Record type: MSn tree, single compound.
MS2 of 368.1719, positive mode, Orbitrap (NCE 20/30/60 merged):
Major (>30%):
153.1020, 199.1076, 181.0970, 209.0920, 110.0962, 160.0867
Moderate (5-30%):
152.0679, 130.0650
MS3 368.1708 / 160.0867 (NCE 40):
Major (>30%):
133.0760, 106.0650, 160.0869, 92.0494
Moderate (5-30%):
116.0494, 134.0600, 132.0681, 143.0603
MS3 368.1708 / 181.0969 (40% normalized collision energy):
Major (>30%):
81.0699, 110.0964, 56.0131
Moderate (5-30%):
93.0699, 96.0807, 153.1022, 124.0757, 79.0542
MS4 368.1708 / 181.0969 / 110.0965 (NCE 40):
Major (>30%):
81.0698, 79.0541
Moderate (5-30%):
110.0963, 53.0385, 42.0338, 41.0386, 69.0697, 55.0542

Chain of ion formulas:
C19H22N5O3+, minus C10H12N2O3 gives C9H10N3+
C19H22N5O3+, minus C10H9N3O gives C9H13N2O2+, minus C2HNO2 gives C7H12N+
ADDUCT: [M+H]+
FORMULA: C19H21N5O3
SMILES: O=C(CN1C(=O)NC2(CCCCC2)C1=O)Nc1cccc(-c2cn[nH]c2)c1
